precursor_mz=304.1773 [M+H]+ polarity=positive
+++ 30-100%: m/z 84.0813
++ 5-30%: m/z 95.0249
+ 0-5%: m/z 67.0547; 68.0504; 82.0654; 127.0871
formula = C15H21N5O2
fragments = 95.0249 C4H3N2O+, 84.0813 C5H10N+
smiles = Cc1cc(CN(C)C(=O)c2ccn(C3CCCNC3)n2)no1
name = N-methyl-N-[(5-methyl-1,2-oxazol-3-yl)methyl]-1-(piperidin-3-yl)-1H-pyrazole-3-carboxamide
instrument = Bruker timsTOF Pro 2
collision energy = 60 eV
ccs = 170.6
